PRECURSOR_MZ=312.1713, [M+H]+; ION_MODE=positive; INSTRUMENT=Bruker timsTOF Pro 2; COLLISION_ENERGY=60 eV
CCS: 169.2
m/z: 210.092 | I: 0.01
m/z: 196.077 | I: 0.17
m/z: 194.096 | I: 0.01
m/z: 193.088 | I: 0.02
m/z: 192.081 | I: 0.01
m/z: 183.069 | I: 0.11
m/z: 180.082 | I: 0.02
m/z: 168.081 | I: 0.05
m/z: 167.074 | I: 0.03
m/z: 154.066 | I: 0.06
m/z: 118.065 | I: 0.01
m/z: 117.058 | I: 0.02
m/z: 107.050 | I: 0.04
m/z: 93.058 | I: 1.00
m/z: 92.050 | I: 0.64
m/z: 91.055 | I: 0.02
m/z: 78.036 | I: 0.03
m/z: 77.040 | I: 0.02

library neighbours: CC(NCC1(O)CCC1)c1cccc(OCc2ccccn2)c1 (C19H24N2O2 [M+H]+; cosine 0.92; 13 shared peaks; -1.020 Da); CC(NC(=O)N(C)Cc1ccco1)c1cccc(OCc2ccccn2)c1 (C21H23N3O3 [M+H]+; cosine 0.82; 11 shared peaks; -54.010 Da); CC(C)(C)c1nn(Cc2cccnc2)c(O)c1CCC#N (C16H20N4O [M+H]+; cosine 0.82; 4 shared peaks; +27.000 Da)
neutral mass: 311.1634
candidate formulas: C10H23ClFN7O (+1.2 ppm), C18H21N3O2 (+2.1 ppm), C16H26NO3P (-3.2 ppm), C10H26ClN7S (-6.0 ppm), C15H25N3O2S (-8.8 ppm); 26 CHNOPSFCl formulas within 10 ppm
formula: C18H21N3O2
precursor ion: C18H22N3O2+
fragments: 196.077 C13H10NO+; 183.069 C12H9NO+; 154.066 C11H8N+; 93.058 C6H7N+; 92.050 C6H6N+
diagnostic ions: 91.055 = benzyl/tropylium
rdbe: 10
groups: urea; benzene ring; pyridine
smiles: C=CCNC(=O)NC(C)c1cccc(OCc2ccccn2)c1
